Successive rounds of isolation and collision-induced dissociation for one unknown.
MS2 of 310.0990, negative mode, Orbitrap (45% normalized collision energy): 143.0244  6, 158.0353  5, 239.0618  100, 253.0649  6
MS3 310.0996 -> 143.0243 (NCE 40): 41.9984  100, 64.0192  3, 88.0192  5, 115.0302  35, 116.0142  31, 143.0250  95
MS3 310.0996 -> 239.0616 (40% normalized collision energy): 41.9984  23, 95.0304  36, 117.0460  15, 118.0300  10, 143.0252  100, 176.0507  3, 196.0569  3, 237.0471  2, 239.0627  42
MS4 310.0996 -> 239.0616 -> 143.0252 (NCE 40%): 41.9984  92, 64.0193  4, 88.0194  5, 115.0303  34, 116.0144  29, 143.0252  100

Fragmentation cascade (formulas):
C17H13FN3O2- -(C9H10FNO)-> C8H3N2O-
- Precursor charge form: [M-H]-
- What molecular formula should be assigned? C17H14FN3O2
- Any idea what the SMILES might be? c1cc(C(=O)Nc2ccc(-c3nnc(CC)o3)cc2)ccc1F
